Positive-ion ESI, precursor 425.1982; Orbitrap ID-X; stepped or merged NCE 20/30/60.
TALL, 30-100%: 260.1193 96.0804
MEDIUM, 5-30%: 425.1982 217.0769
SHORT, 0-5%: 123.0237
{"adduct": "[M+H]+", "neutral_mass": "424.1911", "precursor_ion": "C23H26FN4O3+", "fragments": "260.1193 C14H15FN3O+, 217.0769 C12H10FN2O+, 96.0804 C6H10N+", "formula": "C23H25FN4O3", "rdbe": "13", "groups": "amide; tertiary amine; benzene ring; piperidine; aryl fluoride", "smiles": "CCOc1ccccc1NC(=O)CN1CCC(c2nnc(-c3ccc(F)cc3)o2)CC1"}
